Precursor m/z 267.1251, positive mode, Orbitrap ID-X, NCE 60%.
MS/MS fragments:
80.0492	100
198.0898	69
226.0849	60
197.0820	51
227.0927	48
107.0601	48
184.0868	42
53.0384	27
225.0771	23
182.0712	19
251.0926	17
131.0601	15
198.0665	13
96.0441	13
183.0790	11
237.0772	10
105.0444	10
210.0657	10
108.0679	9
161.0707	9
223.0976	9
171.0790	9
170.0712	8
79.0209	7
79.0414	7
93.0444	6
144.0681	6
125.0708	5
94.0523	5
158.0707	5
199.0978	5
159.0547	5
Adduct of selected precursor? [M+H]+. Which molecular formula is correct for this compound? C15H14N4O. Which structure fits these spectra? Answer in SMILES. Cc1ccnc2c1NC(=O)c1cccnc1N2C1CC1. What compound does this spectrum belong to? 2-cyclopropyl-7-methyl-2,4,9,15-tetrazatricyclo[9.4.0.03,8]pentadeca-1(15),3(8),4,6,9,11,13-heptaen-10-ol.
